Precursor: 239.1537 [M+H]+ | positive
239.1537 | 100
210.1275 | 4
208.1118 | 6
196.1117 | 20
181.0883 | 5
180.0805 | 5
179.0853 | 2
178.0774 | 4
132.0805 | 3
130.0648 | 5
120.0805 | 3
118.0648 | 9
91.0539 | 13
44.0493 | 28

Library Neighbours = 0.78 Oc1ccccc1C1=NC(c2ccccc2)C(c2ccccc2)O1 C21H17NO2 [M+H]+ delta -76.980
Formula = C16H18N2
Precursor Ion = C16H19N2+
Fragments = 196.1117 C14H14N+; 91.0539 C7H7+; 44.0493 C2H6N+
Diagnostic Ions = 91.0539 = benzyl/tropylium
Class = Organoheterocyclic compounds > Tetrahydroisoquinolines > 4-phenyltetrahydroisoquinolines
Smiles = c1(N)cccc2c1CN(C)CC2c1ccccc1
Name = Nomifensine
Instrument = Orbitrap ID-X
Collision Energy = merged NCE 20/30/45/60
